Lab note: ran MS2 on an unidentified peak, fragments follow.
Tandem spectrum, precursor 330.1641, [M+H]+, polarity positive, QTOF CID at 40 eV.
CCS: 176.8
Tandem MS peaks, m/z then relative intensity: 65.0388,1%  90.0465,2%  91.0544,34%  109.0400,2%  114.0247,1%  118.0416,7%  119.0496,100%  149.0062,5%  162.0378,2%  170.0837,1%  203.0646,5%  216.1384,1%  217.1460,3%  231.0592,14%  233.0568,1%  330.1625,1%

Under [M+H]+, neutral M equals 330.1641 - 1.0073 = 329.1568 Da.
Candidate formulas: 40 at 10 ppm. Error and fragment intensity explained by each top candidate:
C18H23N3OS +1.9 ppm, 99%
C16H28NO2PS -3.1 ppm, 99%
C15H21F2N3O3 +5.2 ppm, 99%
C11H20FN9S +6.6 ppm, 99%
Fragment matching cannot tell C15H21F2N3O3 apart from C18H23N3OS; the correct formula is C18H23N3OS (+1.9 ppm, RDBE 9).
Explained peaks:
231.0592 C12H11N2OS+, loss of C6H13N
203.0646 C11H11N2S+, loss of C7H13NO
149.0062 C8H5OS+, loss of C10H19N3
119.0496 C8H7O+, loss of C10H17N3S
91.0544 C7H7+, loss of C11H17N3OS; benzyl/tropylium
Observed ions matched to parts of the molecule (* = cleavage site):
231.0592 *C(=O)c1cccc(CSc2nccn2C)c1
203.0646 *c1cccc(CSc2nccn2C)c1
149.0062 *SCc1cccc(C(*)=O)c1
119.0496 *Cc1cccc(C(*)=O)c1
Result: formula C18H23N3OS, SMILES CC1CCN(C(=O)c2cccc(CSc3nccn3C)c2)CC1
